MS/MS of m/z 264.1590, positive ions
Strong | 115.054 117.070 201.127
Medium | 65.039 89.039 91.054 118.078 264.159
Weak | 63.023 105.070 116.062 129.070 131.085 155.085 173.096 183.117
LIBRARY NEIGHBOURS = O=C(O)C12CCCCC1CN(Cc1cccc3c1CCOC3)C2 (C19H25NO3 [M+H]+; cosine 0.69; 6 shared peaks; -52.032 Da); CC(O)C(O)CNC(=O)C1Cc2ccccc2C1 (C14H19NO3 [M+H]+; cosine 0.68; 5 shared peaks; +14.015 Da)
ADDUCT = [M+NH4]+
NEUTRAL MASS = 246.1256
FORMULA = C15H18O3
FRAGMENTS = 201.127 C14H17O+; 118.078 C9H10+; 117.070 C9H9+; 115.054 C9H7+; 91.054 C7H7+
DIAGNOSTIC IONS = 91.054 = benzyl/tropylium
SMILES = CC(C(=O)O)c1ccc(CC2CCCC2=O)cc1
NAME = Loxoprofen
INSTRUMENT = Orbitrap ID-X, MSn scans merged into one pseudo-MS2
COLLISION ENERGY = stepped or merged NCE 15/20/40/60
